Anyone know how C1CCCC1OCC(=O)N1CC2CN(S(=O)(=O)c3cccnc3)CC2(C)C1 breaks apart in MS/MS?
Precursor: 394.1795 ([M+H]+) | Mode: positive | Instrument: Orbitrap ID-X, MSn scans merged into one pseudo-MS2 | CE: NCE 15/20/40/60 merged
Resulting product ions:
m=44.0495 h=25
m=80.0494 h=17
m=82.0651 h=11
m=94.0651 h=20
m=96.0807 h=20
m=108.0807 h=17
m=125.1073 h=27
m=144.0114 h=18
m=183.1129 h=47
m=268.1115 h=30
m=326.1169 h=100
m=394.1794 h=12
